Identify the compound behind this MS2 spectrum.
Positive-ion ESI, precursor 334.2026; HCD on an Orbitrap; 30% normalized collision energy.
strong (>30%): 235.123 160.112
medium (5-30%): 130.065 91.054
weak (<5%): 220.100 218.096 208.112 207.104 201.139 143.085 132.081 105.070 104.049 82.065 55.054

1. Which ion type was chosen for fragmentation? [M+H]+
2. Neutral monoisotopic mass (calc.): 333.1953
3. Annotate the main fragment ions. 160.112 C11H14N+; 130.065 C9H8N+; 91.054 C7H7+
4. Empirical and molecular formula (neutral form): C20H23N5
5. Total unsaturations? 12
6. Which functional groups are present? benzene ring
7. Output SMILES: CCC(C)(N=Cc1ccccc1)c1nnnn1-c1c(C)cccc1C
